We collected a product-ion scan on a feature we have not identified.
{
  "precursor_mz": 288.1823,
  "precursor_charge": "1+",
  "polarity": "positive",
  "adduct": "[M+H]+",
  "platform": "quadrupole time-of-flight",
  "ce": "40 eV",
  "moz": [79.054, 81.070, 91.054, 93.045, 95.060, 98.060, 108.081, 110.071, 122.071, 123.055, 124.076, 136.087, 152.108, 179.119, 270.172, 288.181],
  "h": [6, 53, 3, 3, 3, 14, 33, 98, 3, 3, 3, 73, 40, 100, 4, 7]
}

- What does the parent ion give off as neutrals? H2O (water) to 270.172
- Anyone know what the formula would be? C15H21N5O
- Give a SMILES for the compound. Cc1ccc(NCCNC(=O)C2(C#N)CCCCC2)nn1
- Molecule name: 1-cyano-N-{2-[(6-methylpyridazin-3-yl)amino]ethyl}cyclohexane-1-carboxamide
